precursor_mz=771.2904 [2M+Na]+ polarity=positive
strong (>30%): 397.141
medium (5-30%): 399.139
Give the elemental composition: C19H23ClN4O2
MS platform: Bruker timsTOF Pro 2
Collision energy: 40 eV
CCS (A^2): 254.4
